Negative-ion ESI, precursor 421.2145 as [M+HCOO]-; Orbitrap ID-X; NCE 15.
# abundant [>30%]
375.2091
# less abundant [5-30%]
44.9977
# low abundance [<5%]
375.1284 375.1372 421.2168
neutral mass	376.2162
candidate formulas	C21H29FN2O3 (+0.2 ppm), C16H32F4N2OS (-2.3 ppm), C11H30F2N8O2S (-4.7 ppm); 25 CHNOPSFCl formulas within 5 ppm
formula	C21H29FN2O3
precursor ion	C22H30FN2O5-
fragments	375.2091 C21H28FN2O3-
smiles	c1(F)ccc(C2(NC(=O)C3CCN(C(=O)C(C)C)CC3)CCOCC2)cc1
